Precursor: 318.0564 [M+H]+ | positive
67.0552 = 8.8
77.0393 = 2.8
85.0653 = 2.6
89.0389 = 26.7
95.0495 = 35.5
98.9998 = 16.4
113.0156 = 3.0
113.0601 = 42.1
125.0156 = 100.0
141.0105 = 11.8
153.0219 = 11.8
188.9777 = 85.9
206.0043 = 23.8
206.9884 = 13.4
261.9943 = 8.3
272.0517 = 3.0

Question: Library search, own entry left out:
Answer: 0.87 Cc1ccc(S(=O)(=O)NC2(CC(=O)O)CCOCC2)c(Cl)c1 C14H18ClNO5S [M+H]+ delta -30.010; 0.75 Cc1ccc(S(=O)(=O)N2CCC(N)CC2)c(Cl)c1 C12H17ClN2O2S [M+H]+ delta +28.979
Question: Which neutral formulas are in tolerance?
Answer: C8H13F2N3O6S (-0.6 ppm), C13H16ClNO4S (+0.8 ppm), C10H11N3O9 (-1.3 ppm), C6H11Cl2F2N9 (+2.7 ppm), C14H12ClN5S (-3.4 ppm); 72 CHNOPSFCl formulas within 10 ppm
Question: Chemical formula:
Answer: C13H16ClNO4S
Question: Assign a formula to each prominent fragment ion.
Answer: 188.9777 C7H6ClO2S+, 125.0156 C7H6Cl+, 113.0601 C6H9O2+
Question: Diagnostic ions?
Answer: 125.0156 = chlorobenzyl; 77.0393 = phenyl
Question: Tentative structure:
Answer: C=C(C)CC(NS(=O)(=O)c1ccc(C)cc1Cl)C(=O)O
Question: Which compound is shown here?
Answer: 2-(2-chloro-4-methylbenzenesulfonamido)-4-methylpent-4-enoic acid
Question: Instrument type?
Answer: Bruker timsTOF Pro 2
Question: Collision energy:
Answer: 20/40/60 eV combined
Question: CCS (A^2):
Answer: 165.7
